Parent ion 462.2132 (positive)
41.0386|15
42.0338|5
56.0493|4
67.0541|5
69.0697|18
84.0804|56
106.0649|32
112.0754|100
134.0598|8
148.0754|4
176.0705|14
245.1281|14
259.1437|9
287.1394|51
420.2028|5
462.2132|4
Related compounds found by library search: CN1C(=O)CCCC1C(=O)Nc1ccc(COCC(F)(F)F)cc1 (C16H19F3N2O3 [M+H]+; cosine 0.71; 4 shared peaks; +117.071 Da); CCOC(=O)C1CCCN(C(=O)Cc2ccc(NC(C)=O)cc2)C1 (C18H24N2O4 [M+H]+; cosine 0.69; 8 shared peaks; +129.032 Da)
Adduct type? [M+H]+
Calc. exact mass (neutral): 461.2063
MolecularFormula: C25H27N5O4
Which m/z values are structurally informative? 84.0804 = tetrahydropyridinium (piperidine type)
Propose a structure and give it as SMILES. CC(=O)Nc1ccc(CC(=O)N2CCCC(c3nc(-c4ccc(NC(C)=O)cc4)no3)C2)cc1
Record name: N-[4-(5-{1-[2-(4-ACETAMIDOPHENYL)ACETYL]PIPERIDIN-3-YL}-1,2,4-OXADIAZOL-3-YL)PHENYL]ACETAMIDE
Instrument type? Orbitrap ID-X, MSn scans merged into one pseudo-MS2
Energy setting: stepped or merged NCE 20/30/40/60
